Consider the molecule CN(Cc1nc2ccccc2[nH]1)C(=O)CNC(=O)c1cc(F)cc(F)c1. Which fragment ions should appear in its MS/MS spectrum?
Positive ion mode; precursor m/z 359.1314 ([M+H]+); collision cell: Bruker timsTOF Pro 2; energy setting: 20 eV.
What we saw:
m/z = 119.061, 131.061, 162.103, 170.041, 359.132
abundance = 5, 27, 90, 3, 100
annotation = C7H7N2+, C8H7N2+, -, C8H6F2NO+, C18H17F2N4O2+
CCS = 181.1
